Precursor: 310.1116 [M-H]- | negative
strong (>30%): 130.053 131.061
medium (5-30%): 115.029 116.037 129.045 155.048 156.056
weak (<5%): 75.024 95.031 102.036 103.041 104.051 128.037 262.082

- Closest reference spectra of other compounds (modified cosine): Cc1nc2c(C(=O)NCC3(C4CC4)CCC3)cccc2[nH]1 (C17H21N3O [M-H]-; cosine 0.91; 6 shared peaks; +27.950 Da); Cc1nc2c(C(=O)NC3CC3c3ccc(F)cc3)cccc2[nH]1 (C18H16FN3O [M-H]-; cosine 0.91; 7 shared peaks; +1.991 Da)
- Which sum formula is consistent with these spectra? C16H14FN5O
- Peak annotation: 95.031 C6H4F-, 75.024 C6H3-
- Best-matching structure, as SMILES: c1c(F)cccc1CNC(=O)c1ccc(-n2cnnn2)c(C)c1
- Instrument: Bruker timsTOF Pro 2
- Which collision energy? 60 eV
- CCS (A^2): 177.7
